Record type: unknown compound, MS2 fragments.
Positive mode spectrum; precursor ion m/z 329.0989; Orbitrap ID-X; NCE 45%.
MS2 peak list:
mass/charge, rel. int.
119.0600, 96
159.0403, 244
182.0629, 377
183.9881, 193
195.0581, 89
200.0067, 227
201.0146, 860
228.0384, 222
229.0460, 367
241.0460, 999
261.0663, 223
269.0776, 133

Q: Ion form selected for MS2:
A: [M+H]+
Q: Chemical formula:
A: C14H20N2O3S2
Q: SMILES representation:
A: c1sccc1C(=O)NCC1CCN(S(=O)(=O)C2CC2)CC1
